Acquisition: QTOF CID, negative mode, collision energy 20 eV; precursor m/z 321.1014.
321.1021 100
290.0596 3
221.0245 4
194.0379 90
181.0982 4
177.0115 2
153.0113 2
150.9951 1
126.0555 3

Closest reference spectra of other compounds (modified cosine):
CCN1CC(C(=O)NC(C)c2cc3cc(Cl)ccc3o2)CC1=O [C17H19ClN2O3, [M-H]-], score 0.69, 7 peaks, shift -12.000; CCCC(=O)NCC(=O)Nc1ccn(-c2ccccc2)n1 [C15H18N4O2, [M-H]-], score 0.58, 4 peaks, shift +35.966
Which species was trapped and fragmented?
[M-H]-
What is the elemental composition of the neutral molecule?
C16H19ClN2O3
MS2 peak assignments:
194.0379 C10H9ClNO-
Double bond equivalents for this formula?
8
Present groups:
amide, benzene ring, furan, aryl chloride
Best-matching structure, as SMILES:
c12cc(Cl)ccc1oc(C(C)NC(=O)CCCC(=O)NC)c2
